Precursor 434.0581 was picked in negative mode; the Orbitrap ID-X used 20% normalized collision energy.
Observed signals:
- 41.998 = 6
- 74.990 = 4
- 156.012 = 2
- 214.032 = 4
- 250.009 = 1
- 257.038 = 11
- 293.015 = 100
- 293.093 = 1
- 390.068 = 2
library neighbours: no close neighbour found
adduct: [M-H]-
candidate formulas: C19H18ClN3O5S (-0.4 ppm), C19H11FN7O3P (+2.0 ppm), C19H21Cl2F2NO2S (+3.6 ppm), C13H14FN5O11 (-4.6 ppm), C18H23Cl2NO5S (-4.6 ppm); 155 CHNOPSFCl formulas within 5 ppm
formula: C19H18ClN3O5S
precursor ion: C19H17ClN3O5S-
fragments: 293.015 C13H10ClN2O2S-, 41.998 CNO-
diagnostic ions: 41.998 = cyanate
smiles: Cc1onc(-c2ccccc2Cl)c1C(=O)NC1C(=O)N2C1SC(C)(C)C2C(=O)O
name: cloxacillin
